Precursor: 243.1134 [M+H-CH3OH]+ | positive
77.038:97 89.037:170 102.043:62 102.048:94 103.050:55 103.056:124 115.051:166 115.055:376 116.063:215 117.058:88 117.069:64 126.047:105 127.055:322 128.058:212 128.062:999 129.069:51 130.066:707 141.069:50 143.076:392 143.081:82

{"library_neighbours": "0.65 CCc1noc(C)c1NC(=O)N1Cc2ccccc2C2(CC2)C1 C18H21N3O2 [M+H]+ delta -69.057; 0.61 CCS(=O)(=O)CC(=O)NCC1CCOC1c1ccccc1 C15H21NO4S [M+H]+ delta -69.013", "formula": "C15H18N2O3", "rdbe": "8", "smiles": "COC(=O)NCC(=O)N1Cc2ccccc2C2(CC2)C1", "instrument": "Bruker timsTOF Pro 2", "collision_energy": "60 eV", "ccs": "155.3"}
